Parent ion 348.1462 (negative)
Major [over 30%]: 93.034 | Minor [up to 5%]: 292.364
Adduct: [M-H]-
Formula: C18H23NO6
Fragments: 93.034 C6H5O-
Smiles: O=C(O)CC1CN(C(=O)c2ccccc2OCC2CCCO2)CCO1
Instrument: Bruker timsTOF Pro 2
Collision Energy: 60 eV
Ccs: 189.9
